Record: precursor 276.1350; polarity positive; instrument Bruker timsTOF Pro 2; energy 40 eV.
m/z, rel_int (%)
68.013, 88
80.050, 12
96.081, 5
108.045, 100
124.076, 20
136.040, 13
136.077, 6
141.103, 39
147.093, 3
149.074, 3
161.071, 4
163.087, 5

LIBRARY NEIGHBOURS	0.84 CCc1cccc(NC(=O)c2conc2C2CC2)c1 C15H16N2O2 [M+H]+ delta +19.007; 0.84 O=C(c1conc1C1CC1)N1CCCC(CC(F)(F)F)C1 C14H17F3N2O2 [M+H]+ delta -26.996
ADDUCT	[M+H]+
FORMULA	C14H17N3O3
FRAGMENTS	141.103 C7H13N2O+; 136.077 C8H10NO+; 136.040 C7H6NO2+; 124.076 C7H10NO+; 108.045 C6H6NO+; 96.081 C6H10N+; 80.050 C5H6N+; 68.013 C3H2NO+
SMILES	O=C1NCC2C1CCCN2C(=O)c1conc1C1CC1
